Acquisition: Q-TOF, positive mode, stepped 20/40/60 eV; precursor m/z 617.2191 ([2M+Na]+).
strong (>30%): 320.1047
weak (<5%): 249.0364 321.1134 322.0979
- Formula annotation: C13H19N3O3S
